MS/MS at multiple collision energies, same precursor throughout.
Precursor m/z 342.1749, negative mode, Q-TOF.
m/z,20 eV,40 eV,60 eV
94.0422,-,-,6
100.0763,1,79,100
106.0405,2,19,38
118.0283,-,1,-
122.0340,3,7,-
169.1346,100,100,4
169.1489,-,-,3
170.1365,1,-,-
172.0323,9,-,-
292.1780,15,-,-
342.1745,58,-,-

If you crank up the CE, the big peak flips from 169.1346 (C9H17N2O-) to 100.0763 (C5H10NO-).
Q: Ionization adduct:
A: [M-H]-
Q: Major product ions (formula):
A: 292.1780 C14H22N5O2-; 169.1346 C9H17N2O-; 106.0405 C5H4N3-; 100.0763 C5H10NO-
Q: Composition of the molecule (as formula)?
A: C15H23F2N5O2
Q: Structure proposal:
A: CC(C)(C)C(=O)N1CCN(C(=O)NCc2nccn2C(F)F)CC1
